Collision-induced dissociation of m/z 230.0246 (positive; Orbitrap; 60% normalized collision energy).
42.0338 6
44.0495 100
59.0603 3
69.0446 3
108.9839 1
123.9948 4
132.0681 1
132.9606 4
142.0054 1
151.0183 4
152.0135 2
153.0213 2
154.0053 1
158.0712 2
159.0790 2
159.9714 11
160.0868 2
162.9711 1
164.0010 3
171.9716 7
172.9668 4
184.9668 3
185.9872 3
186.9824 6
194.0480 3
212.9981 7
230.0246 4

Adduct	[M+H]+
Formula	C9H9Cl2N3
Precursor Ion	C9H10Cl2N3+
Neutral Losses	H3N (ammonia) to 212.9981
Class	Benzenoids > Benzene and substituted derivatives > Halobenzenes
Smiles	Clc1cccc(Cl)c1NC1=NCCN1
Name	clonidine
